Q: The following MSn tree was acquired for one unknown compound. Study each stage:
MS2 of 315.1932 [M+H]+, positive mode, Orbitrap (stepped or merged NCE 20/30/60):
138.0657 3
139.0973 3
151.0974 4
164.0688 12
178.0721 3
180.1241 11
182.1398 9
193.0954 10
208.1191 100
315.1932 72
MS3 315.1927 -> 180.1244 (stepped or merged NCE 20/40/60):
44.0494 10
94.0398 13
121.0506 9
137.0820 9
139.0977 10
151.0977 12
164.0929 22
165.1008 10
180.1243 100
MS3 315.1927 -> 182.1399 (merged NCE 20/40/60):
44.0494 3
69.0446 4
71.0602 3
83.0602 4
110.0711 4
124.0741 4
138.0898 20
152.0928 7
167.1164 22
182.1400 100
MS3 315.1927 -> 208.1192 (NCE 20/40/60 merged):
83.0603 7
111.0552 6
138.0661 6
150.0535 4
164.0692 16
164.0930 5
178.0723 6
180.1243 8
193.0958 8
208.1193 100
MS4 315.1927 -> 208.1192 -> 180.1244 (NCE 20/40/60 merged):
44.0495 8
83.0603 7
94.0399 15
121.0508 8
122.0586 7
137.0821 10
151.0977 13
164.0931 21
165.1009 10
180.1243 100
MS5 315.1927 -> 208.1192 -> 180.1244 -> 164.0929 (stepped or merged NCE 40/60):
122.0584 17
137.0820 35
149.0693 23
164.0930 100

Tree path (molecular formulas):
C16H23N6O+ -(C8H9NO)-> C8H14N5+
C16H23N6O+ -(C8H7NO)-> C8H16N5+
C16H23N6O+ -(C7H9N)-> C9H14N5O+ -(CO)-> C8H14N5+ -(CH4)-> C7H10N5+
Empirical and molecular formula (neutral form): C16H22N6O. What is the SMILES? Cc1ccccc1NC(=O)Nc1cnc(N(C)C)nc1N(C)C.
